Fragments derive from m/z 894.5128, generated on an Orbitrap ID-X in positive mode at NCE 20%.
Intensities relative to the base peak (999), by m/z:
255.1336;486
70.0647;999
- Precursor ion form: [M+H]+
- what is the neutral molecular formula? C50H67N7O8
- Fragment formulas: 255.1336 C12H19N2O4+, 70.0647 C4H8N+
- What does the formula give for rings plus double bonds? 21
- Into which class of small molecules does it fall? Organic acids and derivatives > Carboxylic acids and derivatives > Amino acids, peptides, and analogues
- Substance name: Ombitasvir
- Translate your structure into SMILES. COC(=O)NC(C(=O)N1CCCC1C(=O)Nc1ccc(C2CCC(c3ccc(NC(=O)C4CCCN4C(=O)C(NC(=O)OC)C(C)C)cc3)N2c2ccc(C(C)(C)C)cc2)cc1)C(C)C
